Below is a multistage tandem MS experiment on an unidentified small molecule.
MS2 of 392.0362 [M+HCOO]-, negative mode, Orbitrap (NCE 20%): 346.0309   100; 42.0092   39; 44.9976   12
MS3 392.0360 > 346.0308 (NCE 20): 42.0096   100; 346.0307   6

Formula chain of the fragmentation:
C15H15BrN5O3- -(CH2O2)-> C14H13BrN5O-
{"formula": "C14H14BrN5O", "smiles": "Cc1cc(-c2ccc(CNc3nnnn3C)o2)ccc1Br"}
